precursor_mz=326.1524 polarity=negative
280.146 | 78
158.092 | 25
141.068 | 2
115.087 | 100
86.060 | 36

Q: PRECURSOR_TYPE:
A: [M+HCOO]-
Q: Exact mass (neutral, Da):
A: 281.1540
Q: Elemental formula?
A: C14H20FN3O2
Q: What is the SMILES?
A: CC(C)(CNC(=O)NCCc1ccc(F)cc1)C(N)=O
Q: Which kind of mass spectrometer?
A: Bruker timsTOF Pro 2
Q: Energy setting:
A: stepped 20/40/60 eV
Q: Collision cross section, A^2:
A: 188.2
